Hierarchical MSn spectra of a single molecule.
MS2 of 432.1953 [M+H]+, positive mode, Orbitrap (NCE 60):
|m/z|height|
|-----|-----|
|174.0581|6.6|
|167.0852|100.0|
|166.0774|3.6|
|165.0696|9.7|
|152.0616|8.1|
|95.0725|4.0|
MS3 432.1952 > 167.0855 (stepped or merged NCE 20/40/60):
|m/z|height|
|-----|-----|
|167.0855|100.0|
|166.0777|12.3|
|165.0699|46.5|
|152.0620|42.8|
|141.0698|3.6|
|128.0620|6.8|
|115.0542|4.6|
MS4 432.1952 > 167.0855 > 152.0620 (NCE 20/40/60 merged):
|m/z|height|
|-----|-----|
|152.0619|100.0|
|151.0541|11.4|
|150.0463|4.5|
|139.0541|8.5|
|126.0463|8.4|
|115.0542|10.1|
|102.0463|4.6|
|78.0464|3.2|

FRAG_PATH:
C22H30N3O4S+ -(C9H19N3O4S)-> C13H11+ -(CH3)-> C12H8+
Formula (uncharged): C22H29N3O4S
Suggested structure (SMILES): COC1(CNC(=O)NC(c2ccccc2)c2ccccc2)CCN(S(C)(=O)=O)CC1
